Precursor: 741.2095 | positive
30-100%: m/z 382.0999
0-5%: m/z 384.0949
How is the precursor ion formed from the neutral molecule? [2M+Na]+
Molecule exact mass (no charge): 359.1104
What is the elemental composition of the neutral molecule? C18H18FN3O2S
Which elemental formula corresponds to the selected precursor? C36H36F2N6NaO4S2+
Which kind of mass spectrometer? Bruker timsTOF Pro 2
CE: 60 eV
CCS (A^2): 247.3
